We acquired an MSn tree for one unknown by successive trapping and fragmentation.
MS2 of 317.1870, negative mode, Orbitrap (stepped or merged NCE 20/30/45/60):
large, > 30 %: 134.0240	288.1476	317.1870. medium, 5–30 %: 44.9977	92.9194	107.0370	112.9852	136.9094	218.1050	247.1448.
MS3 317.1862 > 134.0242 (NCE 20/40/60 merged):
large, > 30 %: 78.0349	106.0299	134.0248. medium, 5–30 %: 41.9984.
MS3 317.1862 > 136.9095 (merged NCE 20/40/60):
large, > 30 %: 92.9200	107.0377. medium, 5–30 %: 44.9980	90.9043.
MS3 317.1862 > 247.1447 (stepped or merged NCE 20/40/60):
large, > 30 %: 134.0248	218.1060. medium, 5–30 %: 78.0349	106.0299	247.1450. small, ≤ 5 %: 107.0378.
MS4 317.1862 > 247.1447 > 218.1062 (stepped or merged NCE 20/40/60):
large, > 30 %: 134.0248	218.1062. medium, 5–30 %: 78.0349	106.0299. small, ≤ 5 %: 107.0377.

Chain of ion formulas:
C18H25N2O3- -(C11H21NO)-> C7H4NO2-
C18H25N2O3- -(C4H6O)-> C14H19N2O2- -(C2H5)-> C12H14N2O2-
ADDUCT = [M-H]-
FORMULA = C18H26N2O3
SMILES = CCCC(=O)N1CCC(C(=O)Nc2ccc(OCC)cc2)CC1
